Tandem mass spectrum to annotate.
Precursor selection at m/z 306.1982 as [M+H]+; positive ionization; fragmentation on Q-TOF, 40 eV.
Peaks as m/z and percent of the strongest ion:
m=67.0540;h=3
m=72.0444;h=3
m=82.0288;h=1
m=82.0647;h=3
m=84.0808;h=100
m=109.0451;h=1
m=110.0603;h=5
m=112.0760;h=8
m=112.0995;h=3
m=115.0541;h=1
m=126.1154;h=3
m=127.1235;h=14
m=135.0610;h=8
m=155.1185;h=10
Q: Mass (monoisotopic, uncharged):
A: 305.1903
Q: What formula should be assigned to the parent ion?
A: C17H25FN3O+
Q: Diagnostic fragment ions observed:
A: 84.0808 = tetrahydropyridinium (piperidine type)
Q: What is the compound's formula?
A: C17H24FN3O
Q: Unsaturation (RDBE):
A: 7
Q: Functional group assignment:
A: tertiary amine; urea; benzene ring; piperidine; aryl fluoride
Q: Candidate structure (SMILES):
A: CN(C)C1CCCN(C(=O)NC2CC2c2ccc(F)cc2)C1
